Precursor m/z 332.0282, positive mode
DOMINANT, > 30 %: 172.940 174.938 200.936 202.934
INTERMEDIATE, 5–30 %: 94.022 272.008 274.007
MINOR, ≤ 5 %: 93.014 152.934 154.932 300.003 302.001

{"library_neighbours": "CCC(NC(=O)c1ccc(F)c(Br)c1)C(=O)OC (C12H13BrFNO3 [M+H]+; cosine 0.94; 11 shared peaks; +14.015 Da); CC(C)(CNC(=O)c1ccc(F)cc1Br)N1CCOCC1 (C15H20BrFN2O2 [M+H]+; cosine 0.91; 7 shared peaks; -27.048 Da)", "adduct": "[M+H]+", "neutral_mass": "331.0219", "formula": "C13H15BrFNO3", "fragments": "272.008 C11H12BrFNO+, 200.936 C7H3BrFO+, 172.940 C6H3BrF+, 94.022 C6H3F+", "rdbe": "6", "smiles": "O=C(OC)C(CCC)NC(=O)c1cc(F)ccc1Br", "instrument": "Bruker timsTOF Pro 2", "collision_energy": "20/40/60 eV combined", "ccs": "160.1"}
